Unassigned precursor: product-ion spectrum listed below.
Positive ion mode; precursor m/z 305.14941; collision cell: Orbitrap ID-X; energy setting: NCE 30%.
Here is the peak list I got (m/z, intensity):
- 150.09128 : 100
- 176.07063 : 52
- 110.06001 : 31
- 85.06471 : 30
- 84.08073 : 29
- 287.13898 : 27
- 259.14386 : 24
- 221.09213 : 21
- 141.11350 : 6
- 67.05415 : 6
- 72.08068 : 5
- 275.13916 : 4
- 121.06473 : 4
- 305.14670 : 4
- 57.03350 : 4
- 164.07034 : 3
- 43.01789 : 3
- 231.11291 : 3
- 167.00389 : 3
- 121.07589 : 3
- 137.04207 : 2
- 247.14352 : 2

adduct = [M+H]+
neutral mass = 304.1423
fragments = 176.07063 C10H10NO2+, 150.09128 C9H12NO+, 110.06001 C6H8NO+
formula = C16H20N2O4
rdbe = 8
smiles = COc1cccc(CC2NC(=O)N(C3CCOC3C)C2=O)c1
